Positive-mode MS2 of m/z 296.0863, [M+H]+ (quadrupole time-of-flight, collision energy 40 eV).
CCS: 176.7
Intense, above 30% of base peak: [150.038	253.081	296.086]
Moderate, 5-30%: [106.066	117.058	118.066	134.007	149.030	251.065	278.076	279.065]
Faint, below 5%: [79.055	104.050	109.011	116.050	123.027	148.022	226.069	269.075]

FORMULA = C16H13N3OS
SMILES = Cc1cncc(-c2csc(-c3cccc(C(N)=O)c3)n2)c1
